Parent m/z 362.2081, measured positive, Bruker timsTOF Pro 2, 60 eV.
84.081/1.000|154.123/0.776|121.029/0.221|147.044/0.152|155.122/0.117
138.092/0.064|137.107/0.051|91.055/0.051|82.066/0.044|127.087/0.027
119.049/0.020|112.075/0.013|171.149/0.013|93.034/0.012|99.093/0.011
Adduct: [M+H]+
Neutral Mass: 361.2002
Formula: C19H27N3O4
Rdbe: 8
Groups: amide, benzene ring, piperidine
Smiles: CCCC(=O)NC1CCCN(C(=O)CCOc2ccccc2C(N)=O)C1
Name: 2-[3-(3-butanamidopiperidin-1-yl)-3-oxopropoxy]benzamide
